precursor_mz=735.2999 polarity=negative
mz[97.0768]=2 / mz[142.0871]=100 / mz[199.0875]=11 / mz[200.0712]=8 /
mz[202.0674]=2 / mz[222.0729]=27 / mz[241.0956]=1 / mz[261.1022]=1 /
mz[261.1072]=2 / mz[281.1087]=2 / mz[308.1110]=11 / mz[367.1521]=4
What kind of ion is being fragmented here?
[2M-H]-
Suggest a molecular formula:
C18H22F2N2O4
MS2 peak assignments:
142.0871 C7H12NO2-
RDBE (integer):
8
Identify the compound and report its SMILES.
CC(=O)NC(CC(=O)N(CC(C)C(=O)O)C1CC1)c1c(F)cccc1F
Which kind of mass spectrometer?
Bruker timsTOF Pro 2
Which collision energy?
60 eV
Collision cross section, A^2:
261.2
